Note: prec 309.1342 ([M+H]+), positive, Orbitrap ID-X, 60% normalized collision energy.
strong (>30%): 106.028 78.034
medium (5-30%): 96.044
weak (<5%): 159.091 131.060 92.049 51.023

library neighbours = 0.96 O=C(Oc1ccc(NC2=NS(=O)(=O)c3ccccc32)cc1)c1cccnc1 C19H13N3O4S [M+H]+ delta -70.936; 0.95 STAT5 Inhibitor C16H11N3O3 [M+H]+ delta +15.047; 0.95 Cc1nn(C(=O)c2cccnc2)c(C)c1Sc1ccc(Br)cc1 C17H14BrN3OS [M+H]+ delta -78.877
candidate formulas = C17H16N4O2 (-1.3 ppm), C10H16N10S (-3.5 ppm), C14H22F2O3S (+3.7 ppm), C12H19F3N4S (-4.3 ppm); 19 CHNOPSFCl formulas within 5 ppm
formula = C17H16N4O2
fragments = 106.028 C6H4NO+, 96.044 C5H6NO+, 78.034 C5H4N+
smiles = Cc1c(NC(=O)c2cccnc2)c(=O)n(-c2ccccc2)n1C
name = nifenazone
